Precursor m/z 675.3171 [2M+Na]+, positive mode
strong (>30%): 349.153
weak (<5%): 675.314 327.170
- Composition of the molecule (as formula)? C19H22N2O3
- Fragment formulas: 349.153 C19H22N2NaO3+
- Calculate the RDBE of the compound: 10
- Instrument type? Bruker timsTOF Pro 2
- Which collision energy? 20 eV
- CCS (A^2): 265.5
